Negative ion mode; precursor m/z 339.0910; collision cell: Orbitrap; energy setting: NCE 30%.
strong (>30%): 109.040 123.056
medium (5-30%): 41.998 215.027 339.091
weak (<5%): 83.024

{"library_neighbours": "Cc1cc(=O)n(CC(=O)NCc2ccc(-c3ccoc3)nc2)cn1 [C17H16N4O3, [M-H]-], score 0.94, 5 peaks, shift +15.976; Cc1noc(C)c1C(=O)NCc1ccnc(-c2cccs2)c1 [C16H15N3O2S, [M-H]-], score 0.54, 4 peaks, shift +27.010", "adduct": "[M-H]-", "neutral_mass": "340.0994", "formula": "C17H16N4O2S", "groups": "amide, pyridine, thiophene, pyrimidine", "smiles": "n1cn(CC(=O)NCc2cccnc2-c2cccs2)c(=O)cc1C"}
